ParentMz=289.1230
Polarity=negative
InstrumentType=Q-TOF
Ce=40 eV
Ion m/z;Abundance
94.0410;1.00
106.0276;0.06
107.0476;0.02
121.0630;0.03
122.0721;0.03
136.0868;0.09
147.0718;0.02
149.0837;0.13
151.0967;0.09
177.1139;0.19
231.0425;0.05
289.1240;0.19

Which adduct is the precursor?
[M-H]-
Formula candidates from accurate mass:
C15H19ClN4 (+1.6 ppm), C11H20FN4O2P (-1.8 ppm), C14H23ClO4 (+6.2 ppm), C14H20F2O4 (-9.3 ppm); 28 CHNOPSFCl formulas within 10 ppm
Q: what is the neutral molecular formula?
C15H19ClN4
Which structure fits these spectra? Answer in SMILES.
CC(c1ccc(Cl)cc1)N1CCCC(c2nnc[nH]2)C1
